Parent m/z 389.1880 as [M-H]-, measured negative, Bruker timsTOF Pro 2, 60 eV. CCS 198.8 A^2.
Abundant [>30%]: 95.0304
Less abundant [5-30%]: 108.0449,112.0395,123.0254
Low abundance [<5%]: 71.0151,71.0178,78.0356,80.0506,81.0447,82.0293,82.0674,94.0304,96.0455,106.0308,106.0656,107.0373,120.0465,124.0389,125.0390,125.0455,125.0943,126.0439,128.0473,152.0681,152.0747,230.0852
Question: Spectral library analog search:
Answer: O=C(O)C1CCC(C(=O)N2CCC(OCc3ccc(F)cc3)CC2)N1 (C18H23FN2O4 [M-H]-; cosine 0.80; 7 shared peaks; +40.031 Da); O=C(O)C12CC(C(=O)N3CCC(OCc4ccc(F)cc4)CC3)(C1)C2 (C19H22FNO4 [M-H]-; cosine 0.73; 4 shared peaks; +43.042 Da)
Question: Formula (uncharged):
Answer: C21H27FN2O4
Question: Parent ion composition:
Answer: C21H26FN2O4-
Question: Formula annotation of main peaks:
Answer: 123.0254 C7H4FO-; 112.0395 C5H6NO2-; 108.0449 C6H6NO-; 95.0304 C6H4F-; 71.0151 C3H3O2-
Question: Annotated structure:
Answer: N1(C(=O)C2CCC(C(=O)O)N2C2CC2)CCC(OCc2ccc(F)cc2)CC1
Question: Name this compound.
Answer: 1-cyclopropyl-5-{4-[(4-fluorophenyl)methoxy]piperidine-1-carbonyl}pyrrolidine-2-carboxylic acid
